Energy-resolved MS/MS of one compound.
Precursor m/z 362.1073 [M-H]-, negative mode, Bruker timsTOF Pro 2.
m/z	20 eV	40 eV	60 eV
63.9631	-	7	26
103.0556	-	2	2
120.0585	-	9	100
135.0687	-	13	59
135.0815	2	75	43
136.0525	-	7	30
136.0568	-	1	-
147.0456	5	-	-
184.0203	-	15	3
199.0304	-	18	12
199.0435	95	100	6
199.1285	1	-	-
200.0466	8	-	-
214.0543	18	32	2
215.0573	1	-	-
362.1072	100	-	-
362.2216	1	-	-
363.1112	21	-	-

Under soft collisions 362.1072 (C18H20NO5S-) leads; under hard collisions 120.0585 (C8H8O-) leads.
- Peak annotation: 214.0543 C9H12NO3S-; 199.0435 C9H11O3S-; 199.0304 C8H9NO3S-; 135.0815 C9H11O-; 135.0687 C8H9NO-; 120.0585 C8H8O-; 63.9631 O2S-
- Which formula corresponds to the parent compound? C18H21NO5S
- Report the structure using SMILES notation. c1(C)cc(S(=O)(=O)NC(Cc2ccccc2)C(=O)O)c(C)cc1OC
- Give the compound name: (2S)-2-(4-methoxy-2,5-dimethylbenzenesulfonamido)-3-phenylpropanoic acid
